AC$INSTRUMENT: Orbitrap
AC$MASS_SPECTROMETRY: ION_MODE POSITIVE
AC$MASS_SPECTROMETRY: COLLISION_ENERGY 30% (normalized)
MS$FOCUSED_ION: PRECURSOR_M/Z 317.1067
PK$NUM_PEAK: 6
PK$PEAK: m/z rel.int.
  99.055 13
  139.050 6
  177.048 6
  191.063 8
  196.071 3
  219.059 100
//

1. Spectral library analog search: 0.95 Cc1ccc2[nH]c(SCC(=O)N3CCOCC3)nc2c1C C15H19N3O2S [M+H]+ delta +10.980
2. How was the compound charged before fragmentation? [M+H]+
3. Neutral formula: C15H16N4O2S
4. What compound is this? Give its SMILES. Cc1cc(NC(=O)CSc2nc3cc(C)c(C)cc3[nH]2)no1
